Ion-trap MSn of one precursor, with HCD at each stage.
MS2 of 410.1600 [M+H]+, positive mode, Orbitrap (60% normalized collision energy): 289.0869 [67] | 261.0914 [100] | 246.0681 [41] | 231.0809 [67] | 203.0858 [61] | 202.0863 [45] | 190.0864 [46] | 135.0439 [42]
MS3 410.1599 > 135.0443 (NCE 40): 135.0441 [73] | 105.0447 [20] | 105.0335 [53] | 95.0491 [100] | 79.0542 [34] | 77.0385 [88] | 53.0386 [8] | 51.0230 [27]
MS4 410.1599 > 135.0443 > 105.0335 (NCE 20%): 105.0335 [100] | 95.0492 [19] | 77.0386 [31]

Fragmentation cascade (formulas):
C23H24NO6+ -(C15H17NO4)-> C8H7O2+ -(CH2O)-> C7H5O+
Candidate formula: C23H23NO6. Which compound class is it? Alkaloids and derivatives > Benzophenanthridine alkaloids > Hexahydrobenzophenanthridine alkaloids. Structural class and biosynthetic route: Alkaloids > Tyrosine alkaloids. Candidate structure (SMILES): CC(=O)OC1Cc2cc3c(cc2C2N(C)Cc4c(ccc5c4OCO5)C12C)OCO3. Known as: Acetylcorynoline. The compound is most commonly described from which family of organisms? Papaveraceae.
